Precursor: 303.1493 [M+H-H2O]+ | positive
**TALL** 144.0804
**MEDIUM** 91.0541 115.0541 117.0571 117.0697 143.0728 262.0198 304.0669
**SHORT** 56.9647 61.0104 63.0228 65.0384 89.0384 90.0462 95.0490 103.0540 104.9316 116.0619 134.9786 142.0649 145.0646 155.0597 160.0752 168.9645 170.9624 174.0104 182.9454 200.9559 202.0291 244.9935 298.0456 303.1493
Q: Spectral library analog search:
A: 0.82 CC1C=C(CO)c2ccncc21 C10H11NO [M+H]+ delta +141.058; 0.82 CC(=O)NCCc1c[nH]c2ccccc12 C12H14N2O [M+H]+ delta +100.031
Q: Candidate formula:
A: C20H20N2O2
Q: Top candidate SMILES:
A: O=C(CCC(=O)c1ccccc1)NCCc1c[nH]c2ccccc12
Q: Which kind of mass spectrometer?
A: Orbitrap ID-X, MSn scans merged into one pseudo-MS2
Q: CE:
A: stepped or merged NCE 20/30/40/60
